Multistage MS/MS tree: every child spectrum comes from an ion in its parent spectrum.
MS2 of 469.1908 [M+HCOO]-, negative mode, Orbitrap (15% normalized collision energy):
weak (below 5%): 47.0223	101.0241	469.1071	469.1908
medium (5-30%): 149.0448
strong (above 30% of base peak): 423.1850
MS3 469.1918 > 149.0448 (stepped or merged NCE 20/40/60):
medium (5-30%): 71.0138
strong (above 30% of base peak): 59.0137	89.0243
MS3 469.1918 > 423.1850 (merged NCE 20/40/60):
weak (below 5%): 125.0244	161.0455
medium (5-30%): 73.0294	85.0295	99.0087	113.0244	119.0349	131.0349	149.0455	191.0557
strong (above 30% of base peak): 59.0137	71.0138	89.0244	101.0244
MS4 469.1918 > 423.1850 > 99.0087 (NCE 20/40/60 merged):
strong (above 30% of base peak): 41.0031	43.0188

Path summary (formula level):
C19H33O13- -(C14H24O8)-> C5H9O5-
C19H33O13- -(CH2O2)-> C18H31O11- -(C14H28O8)-> C4H3O3-
Predicted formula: C18H32O11
Molecular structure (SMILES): CC(=CCOC1OC(COC2OCC(O)(CO)C2O)C(O)C(O)C1O)C(C)(C)O
